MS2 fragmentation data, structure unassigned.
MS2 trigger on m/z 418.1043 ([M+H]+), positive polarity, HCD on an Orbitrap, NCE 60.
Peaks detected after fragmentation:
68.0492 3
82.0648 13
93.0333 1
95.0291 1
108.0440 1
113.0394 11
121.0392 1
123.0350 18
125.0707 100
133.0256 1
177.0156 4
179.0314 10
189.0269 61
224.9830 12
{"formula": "C17H18F3N3O4S", "groups": "sulfonamide; benzene ring; pyrrolidine; pyrimidine; trifluoromethyl", "smiles": "Cc1cc(C)nc(OC2CCN(S(=O)(=O)c3ccc(OC(F)(F)F)cc3)C2)n1"}
